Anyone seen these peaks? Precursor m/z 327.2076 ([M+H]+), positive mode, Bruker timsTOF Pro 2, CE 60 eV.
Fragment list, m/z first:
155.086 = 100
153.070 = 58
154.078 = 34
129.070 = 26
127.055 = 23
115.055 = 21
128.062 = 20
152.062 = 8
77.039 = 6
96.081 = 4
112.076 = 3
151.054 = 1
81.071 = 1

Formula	C20H26N2O2
Smiles	CNC(=O)CC1(O)CCCN(CCc2ccc3ccccc3c2)C1
